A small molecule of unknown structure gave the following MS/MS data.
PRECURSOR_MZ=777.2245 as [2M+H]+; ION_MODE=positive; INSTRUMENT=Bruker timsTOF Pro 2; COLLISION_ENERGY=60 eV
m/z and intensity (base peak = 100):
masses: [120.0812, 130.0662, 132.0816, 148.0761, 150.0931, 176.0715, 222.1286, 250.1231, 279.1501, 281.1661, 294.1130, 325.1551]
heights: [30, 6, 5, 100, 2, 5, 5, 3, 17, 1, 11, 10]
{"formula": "C19H20N2O5S", "smiles": "CNC(=O)c1ccc(CS(=O)(=O)N2CCc3ccccc3C2C(=O)O)cc1"}
